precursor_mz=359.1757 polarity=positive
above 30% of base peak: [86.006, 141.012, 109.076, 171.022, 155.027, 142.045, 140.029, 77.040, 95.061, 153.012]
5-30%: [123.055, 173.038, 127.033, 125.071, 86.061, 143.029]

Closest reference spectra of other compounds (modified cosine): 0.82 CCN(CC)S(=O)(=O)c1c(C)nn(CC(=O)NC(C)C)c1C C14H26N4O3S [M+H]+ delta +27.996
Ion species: [M+H]+
Possible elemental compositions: C15H26N4O4S (+2.6 ppm), C13H28F2N4OS2 (+3.2 ppm), C18H22F4N2O (+4.5 ppm), C17H27ClN2O4 (+6.9 ppm), C19H18N8 (+8.3 ppm); 65 CHNOPSFCl formulas within 10 ppm
So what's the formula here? C15H26N4O4S
Best-matching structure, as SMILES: O1CCN(S(=O)(=O)c2c(C)nn(CC(=O)NC(C)CC)c2C)CC1
Which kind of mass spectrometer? Bruker timsTOF Pro 2
Which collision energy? 60 eV
Collision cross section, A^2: 189.4
